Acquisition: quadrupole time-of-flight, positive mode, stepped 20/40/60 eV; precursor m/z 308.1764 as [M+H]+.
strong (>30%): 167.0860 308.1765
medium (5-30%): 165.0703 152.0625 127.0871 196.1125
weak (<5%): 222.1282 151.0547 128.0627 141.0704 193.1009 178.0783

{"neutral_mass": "307.1685", "precursor_ion": "C19H22N3O+", "fragments": "222.1282 C16H16N+, 196.1125 C14H14N+, 167.0860 C13H11+, 165.0703 C13H9+, 152.0625 C12H8+, 127.0871 C6H11N2O+", "formula": "C19H21N3O", "rdbe": "11", "groups": "tertiary amine; urea; benzene ring", "smiles": "O=C1NCCN1C1CN(Cc2cccc(-c3ccccc3)c2)C1"}
